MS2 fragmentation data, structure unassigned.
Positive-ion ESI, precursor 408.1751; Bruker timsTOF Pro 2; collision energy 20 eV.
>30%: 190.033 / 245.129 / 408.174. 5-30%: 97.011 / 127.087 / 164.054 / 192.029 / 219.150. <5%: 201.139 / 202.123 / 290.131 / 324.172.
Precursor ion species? [M+H]+. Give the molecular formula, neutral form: C23H25N3O2S. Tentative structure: O=C(NC1CCCN(C(=O)Cc2ccccc2)C1)c1cccn1Cc1cccs1.
